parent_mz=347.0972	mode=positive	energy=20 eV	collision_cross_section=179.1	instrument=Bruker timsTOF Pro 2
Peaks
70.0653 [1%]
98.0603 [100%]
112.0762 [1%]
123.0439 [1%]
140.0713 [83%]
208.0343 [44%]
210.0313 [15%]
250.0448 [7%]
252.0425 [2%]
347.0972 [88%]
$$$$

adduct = [M+H]+
formula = C15H17ClF2N2O3
fragments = 250.0448 C10H11ClF2NO2+; 208.0343 C8H9ClF2NO+; 98.0603 C5H8NO+
smiles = FC(F)COc1c(Cl)cccc1NC(=O)CC1CCCC(=O)N1
